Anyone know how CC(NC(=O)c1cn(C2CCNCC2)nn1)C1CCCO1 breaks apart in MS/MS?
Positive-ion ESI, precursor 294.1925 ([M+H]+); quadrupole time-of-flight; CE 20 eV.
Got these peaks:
#m/z rel_int
82.066 5
84.081 100
99.081 15
116.108 22
151.087 9
183.113 17
196.120 3
211.121 34
294.193 70
